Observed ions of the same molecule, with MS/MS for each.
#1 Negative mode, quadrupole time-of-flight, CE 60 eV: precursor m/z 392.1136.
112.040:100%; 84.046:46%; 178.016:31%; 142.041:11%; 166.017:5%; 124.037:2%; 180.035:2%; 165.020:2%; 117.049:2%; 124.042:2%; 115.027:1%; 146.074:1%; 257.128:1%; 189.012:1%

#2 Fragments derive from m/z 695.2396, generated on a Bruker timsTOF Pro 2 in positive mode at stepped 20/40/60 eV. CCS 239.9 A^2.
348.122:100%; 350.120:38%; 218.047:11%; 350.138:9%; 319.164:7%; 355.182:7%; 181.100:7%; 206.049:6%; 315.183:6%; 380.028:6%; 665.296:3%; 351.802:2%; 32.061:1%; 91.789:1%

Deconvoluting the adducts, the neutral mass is 347.1154 from 392.1136 as [M+HCOO]-, 347.1162 from 695.2396 as [2M+H]+.
Formula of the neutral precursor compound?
C16H18ClN5O2
Key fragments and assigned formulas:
from the [2M+H]+ precursor, 348.122 C16H19ClN5O2+; 218.047 C11H9ClN3+
Connectivity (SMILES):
CNC(=O)C1CC(=O)N(C2CN(c3ncc(Cl)c(C)c3C#N)C2)C1
